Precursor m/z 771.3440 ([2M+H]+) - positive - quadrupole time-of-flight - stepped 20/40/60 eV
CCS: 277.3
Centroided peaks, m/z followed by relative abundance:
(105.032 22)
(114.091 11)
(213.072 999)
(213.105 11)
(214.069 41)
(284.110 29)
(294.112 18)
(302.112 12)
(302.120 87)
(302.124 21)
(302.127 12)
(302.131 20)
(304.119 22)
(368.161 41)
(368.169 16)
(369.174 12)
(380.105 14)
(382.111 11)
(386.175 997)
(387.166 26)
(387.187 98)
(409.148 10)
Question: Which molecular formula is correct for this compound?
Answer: C22H24FNO4
Question: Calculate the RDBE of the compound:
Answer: 11
Question: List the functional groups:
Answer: carboxylic acid, amide, benzene ring, aryl fluoride
Question: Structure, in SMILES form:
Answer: Cc1ccc(-c2ccc(C(=O)N(CCC(=O)O)C3CCOCC3)c(F)c2)cc1
